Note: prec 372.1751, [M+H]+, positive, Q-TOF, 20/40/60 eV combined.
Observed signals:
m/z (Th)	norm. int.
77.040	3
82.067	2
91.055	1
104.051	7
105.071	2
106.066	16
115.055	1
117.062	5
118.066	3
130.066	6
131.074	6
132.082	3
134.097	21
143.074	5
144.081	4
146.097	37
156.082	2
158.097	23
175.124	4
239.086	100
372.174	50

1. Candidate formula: C20H25N3O2S
2. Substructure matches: aniline nitrogen, sulfonamide, benzene ring, pyrrolidine
3. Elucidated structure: O=S(=O)(NCC1CCN(c2ccccc2)C1)N1CCc2ccccc2C1
